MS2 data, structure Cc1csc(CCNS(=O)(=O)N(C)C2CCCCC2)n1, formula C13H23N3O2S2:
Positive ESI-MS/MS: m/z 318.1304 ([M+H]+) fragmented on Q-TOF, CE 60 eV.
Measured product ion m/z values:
Large: m/z 113.0303
Medium: m/z 73.0120,112.0224,126.0380
Small: m/z 70.9962,72.0042,83.0862,132.0814,141.0493
CCS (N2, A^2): 172.5
